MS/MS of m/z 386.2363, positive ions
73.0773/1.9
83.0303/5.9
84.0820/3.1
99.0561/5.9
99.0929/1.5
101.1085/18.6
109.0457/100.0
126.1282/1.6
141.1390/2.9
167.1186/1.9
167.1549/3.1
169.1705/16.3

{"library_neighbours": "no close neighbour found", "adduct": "[M+H]+", "formula": "C21H28FN5O", "fragments": "169.1705 C10H21N2+; 109.0457 C7H6F+; 101.1085 C5H13N2+", "smiles": "O=C(Nc1ccnn1Cc1ccc(F)cc1)N1CCCN(C2CCCC2)CC1", "name": "4-cyclopentyl-N-{1-[(4-fluorophenyl)methyl]-1H-pyrazol-5-yl}-1,4-diazepane-1-carboxamide", "instrument": "Bruker timsTOF Pro 2", "collision_energy": "60 eV", "ccs": "187.0"}
